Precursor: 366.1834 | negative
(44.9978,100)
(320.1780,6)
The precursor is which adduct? [M+HCOO]-
Neutral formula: C17H24FN3O2
For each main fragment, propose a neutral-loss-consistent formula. 320.1780 C17H23FN3O2-
Q: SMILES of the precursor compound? CC(=O)N1CCC(CN(C)C(=O)NCc2ccc(F)c(C)c2)C1
Instrument: Orbitrap ID-X
CE: NCE 15/20/60 merged
